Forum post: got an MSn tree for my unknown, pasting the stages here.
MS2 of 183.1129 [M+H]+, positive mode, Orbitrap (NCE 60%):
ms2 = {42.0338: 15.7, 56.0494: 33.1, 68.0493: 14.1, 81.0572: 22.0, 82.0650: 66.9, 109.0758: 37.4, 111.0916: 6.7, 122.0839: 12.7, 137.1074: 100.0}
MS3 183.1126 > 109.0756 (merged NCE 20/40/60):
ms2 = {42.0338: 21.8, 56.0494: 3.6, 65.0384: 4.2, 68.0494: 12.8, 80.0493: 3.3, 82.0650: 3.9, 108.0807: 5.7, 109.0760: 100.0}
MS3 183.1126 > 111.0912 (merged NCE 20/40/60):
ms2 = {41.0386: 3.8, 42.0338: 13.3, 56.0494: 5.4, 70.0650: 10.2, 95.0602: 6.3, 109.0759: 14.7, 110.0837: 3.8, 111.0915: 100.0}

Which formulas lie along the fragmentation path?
C9H15N2O2+ -(C3H6O2)-> C6H9N2+
C9H15N2O2+ -(C3H4O2)-> C6H11N2+
1. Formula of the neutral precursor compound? C9H14N2O2
2. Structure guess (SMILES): Cc1nn(C)c(C)c1C(C)C(=O)O
